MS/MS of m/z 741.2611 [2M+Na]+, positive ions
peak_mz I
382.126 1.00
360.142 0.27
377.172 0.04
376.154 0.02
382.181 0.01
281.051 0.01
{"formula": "C19H21NO6", "fragments": "382.126 C19H21NNaO6+", "instrument": "Bruker timsTOF Pro 2", "collision_energy": "20 eV", "ccs": "247.7"}
